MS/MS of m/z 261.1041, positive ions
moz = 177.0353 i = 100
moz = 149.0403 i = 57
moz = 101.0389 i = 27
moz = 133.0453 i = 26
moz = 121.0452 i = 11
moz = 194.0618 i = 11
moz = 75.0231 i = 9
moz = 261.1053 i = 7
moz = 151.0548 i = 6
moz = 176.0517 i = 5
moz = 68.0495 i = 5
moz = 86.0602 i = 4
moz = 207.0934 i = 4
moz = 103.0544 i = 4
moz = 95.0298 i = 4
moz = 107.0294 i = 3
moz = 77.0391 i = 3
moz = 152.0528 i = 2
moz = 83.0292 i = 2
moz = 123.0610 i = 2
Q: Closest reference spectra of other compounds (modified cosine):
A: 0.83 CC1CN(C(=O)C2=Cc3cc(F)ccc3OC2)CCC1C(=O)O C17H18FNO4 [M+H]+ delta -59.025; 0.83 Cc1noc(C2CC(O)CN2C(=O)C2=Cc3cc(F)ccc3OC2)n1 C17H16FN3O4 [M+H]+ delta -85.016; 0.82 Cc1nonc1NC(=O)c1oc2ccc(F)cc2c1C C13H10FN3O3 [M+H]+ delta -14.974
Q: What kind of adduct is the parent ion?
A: [M+H]+
Q: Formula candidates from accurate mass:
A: C14H13FN2O2 (+2.8 ppm), C7H10F2N8O (+8.7 ppm), C9H16N4O3S (+9.7 ppm); 22 CHNOPSFCl formulas within 10 ppm
Q: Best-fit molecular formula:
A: C14H13FN2O2
Q: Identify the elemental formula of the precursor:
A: C14H14FN2O2+
Q: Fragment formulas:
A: 194.0618 C10H9FNO2+, 177.0353 C10H6FO2+, 176.0517 C10H7FNO+, 149.0403 C9H6FO+, 133.0453 C9H6F+, 121.0452 C8H6F+, 101.0389 C8H5+, 75.0231 C6H3+
Q: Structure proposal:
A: CC(C#N)CNC(=O)C1=Cc2cc(F)ccc2OC1
Q: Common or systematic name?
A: N-(2-cyano-2-methylethyl)-6-fluoro-2H-chromene-3-carboxamide
Q: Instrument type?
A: Bruker timsTOF Pro 2
Q: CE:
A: 20/40/60 eV combined
Q: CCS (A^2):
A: 161.3
